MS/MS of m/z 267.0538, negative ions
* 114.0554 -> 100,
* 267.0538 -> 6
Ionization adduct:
[M-H]-
Empirical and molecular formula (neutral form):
C12H13ClN2O3
Assign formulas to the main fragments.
114.0554 C5H8NO2-
Translate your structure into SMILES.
c1(NC(=O)N2CCCC2C(=O)O)cccc(Cl)c1
Instrument:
Orbitrap ID-X
Energy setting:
NCE 15
